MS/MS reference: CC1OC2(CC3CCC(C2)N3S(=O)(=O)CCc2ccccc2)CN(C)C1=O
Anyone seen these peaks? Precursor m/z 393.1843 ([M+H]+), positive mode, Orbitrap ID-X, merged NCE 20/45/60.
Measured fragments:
105.0696:100[C8H9+] 393.1839:98[C20H29N2O4S+] 226.1591:8 198.1277:7 85.0884:7[C5H11N+] 79.0539:6[C6H7+] 84.0805:6[C5H10N+] 321.1630:6[C17H25N2O2S+] 103.0540:4[C8H7+] 122.0962:4[C8H12N+] 100.0754:3[C5H10NO+] 163.1229:3[C10H15N2+] 70.0648:3[C4H8N+] 121.0884:3[C8H11N+] 106.0648:3[C7H8N+] 152.1306:2[C9H16N2+]
